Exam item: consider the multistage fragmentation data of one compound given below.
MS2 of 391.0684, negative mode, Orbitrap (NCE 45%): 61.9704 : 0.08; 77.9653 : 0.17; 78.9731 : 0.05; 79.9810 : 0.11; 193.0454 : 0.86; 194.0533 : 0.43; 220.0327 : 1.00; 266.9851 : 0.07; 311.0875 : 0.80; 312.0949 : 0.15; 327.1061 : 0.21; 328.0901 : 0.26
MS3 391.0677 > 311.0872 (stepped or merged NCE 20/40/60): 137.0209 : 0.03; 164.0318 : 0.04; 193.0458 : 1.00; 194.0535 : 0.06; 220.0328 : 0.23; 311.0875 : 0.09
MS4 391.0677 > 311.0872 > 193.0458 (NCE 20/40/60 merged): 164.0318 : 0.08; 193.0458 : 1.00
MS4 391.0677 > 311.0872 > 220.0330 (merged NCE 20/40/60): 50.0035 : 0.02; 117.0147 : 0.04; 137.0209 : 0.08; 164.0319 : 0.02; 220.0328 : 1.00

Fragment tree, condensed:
C17H13F2N4O3S- -(H2NO2S)-> C17H11F2N3O- -(C7H7)-> C10H4F2N3O-
So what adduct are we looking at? [M-H]-. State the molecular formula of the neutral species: C17H14F2N4O3S. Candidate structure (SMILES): NS(=O)(=O)Cc1ccc(C(=O)Nc2cc(-c3cc(F)cc(F)c3)[nH]n2)cc1.
